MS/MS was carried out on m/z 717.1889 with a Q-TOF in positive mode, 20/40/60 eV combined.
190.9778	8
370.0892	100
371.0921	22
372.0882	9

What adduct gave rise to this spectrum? [2M+Na]+
Top-ranked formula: C18H18FNO3S
Fragment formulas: 190.9778 C7H4NaO3S+
Putative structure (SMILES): CC(C)S(=O)(=O)c1ccccc1C(=O)N1CCc2ccc(F)cc21
What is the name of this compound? 6-fluoro-1-[2-(propane-2-sulfonyl)benzoyl]-2,3-dihydro-1H-indole
